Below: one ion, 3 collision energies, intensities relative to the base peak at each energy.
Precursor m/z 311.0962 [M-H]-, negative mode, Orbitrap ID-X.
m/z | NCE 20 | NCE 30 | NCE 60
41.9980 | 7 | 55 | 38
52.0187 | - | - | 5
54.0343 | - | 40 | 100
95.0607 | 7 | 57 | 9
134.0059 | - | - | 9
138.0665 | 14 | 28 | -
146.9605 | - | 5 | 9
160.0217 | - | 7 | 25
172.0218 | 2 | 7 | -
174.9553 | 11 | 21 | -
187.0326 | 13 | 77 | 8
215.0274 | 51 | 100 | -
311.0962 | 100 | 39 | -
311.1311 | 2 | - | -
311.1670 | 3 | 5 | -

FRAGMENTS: 215.0274 C11H7N2OS-; 187.0326 C10H7N2S-; 160.0217 C9H6NS-; 138.0665 C6H8N3O-; 95.0607 C5H7N2-; 41.9980 CNO-
FORMULA: C16H16N4OS
SMILES: Cc1cc(C(=O)NCc2cccnc2-c2ccsc2)n(C)n1
